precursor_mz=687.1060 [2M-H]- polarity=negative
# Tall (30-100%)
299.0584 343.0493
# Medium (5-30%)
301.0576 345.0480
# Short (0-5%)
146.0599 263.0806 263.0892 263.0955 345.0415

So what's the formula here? C17H13ClN2O4
How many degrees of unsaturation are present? 12
Structure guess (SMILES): N(C(=O)c1ccc2c(c1)CCC(=O)N2)c1cc(Cl)cc(C(=O)O)c1
Compound: 3-chloro-5-(2-oxo-1,2,3,4-tetrahydroquinoline-6-amido)benzoic acid
Which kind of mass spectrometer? Bruker timsTOF Pro 2
Which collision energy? 40 eV
Collision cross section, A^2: 256.4
